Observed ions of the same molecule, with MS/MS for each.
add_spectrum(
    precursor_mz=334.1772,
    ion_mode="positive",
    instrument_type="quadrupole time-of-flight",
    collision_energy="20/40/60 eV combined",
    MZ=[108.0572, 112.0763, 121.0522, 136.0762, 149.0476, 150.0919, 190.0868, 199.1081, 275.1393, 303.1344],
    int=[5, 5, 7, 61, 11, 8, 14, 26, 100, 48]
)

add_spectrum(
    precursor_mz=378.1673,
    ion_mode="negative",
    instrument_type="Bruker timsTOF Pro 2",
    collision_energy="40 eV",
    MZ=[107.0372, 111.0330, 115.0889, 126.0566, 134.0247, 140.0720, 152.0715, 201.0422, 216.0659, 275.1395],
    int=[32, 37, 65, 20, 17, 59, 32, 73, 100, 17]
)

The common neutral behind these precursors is 333.1699 from 334.1772 as [M+H]+, 333.1691 from 378.1673 as [M+HCOO]-.
1. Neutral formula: C17H23N3O4
2. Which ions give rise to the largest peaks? from the [M+H]+ precursor, 303.1344 C16H19N2O4+, 275.1393 C15H19N2O3+, 199.1081 C9H15N2O3+, 190.0868 C11H12NO2+, 136.0762 C8H10NO+
3. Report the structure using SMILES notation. CCN(CC(=O)NC)C(=O)C1CC(=O)N(c2ccc(OC)cc2)C1
